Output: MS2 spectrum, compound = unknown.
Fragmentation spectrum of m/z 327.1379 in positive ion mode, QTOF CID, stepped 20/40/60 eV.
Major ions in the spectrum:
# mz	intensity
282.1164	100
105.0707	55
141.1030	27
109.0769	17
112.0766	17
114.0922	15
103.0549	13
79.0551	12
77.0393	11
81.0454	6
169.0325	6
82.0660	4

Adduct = [M+H]+
Fragments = 282.1164 C14H20NO3S+; 141.1030 C7H13N2O+; 114.0922 C6H12NO+; 112.0766 C6H10NO+; 109.0769 C6H9N2+; 105.0707 C8H9+; 103.0549 C8H7+; 79.0551 C6H7+
Neutral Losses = CH3NO (formamide (or NH3 + CO)) to 282.1164
Formula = C15H22N2O4S
Smiles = CCc1ccccc1S(=O)(=O)N1CCCC1(COC)C(N)=O
